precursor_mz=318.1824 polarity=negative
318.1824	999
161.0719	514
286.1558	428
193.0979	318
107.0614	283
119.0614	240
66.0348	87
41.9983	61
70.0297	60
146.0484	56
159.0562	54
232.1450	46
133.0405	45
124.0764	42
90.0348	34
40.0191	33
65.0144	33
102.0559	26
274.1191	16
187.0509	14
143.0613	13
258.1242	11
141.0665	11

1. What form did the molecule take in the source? [M-H]-
2. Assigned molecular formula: C17H25N3O3
3. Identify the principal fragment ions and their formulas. 286.1558 C16H20N3O2-; 193.0979 C10H13N2O2-; 161.0719 C9H9N2O-
4. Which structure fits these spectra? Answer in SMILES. COC(C)C(=O)Nc1cccc(NC(=O)CCC2CCNC2)c1
5. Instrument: Orbitrap ID-X, MSn scans merged into one pseudo-MS2
6. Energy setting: stepped or merged NCE 20/40/45/60
